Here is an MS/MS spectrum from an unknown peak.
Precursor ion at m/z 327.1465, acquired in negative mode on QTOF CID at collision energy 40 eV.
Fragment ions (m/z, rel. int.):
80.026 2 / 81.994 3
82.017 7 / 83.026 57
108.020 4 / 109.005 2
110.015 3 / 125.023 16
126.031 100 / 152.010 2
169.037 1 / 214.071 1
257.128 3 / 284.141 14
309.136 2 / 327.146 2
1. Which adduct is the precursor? [M-H]-
2. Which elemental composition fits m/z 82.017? C3H2N2O-
3. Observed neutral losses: CHNO (isocyanic acid) to 284.141
4. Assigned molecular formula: C17H20N4O3
5. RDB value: 10
6. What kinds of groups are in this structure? amide; aniline nitrogen; benzene ring; pyrimidine
7. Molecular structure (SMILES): CCCC1c2ccccc2CCN1C(=O)c1[nH]c(=O)[nH]c(=O)c1N
